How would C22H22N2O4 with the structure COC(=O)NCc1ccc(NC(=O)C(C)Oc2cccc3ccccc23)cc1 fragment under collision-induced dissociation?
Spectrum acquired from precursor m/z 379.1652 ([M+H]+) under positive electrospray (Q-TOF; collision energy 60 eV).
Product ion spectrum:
128.063  100; 132.081  90; 106.066  82; 153.071  57; 171.082  50;
127.055  49; 120.082  45; 133.089  42; 152.063  39; 143.086  38;
105.070  37; 148.076  34; 115.055  28; 93.058  25; 91.055  22;
118.066  21; 146.061  20; 144.058  20; 94.066  20
Ion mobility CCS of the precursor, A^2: 200.2
